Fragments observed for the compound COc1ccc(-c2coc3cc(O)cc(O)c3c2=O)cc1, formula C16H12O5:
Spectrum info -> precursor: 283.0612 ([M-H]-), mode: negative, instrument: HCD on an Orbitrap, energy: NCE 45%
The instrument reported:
132.0213 <0.06>
196.0525 <0.02>
211.0394 <0.06>
212.0471 <0.04>
223.0393 <0.05>
224.0472 <0.05>
226.0264 <0.03>
239.0343 <0.18>
240.0421 <0.08>
267.0289 <0.23>
268.0368 <1.00>
283.0606 <0.04>
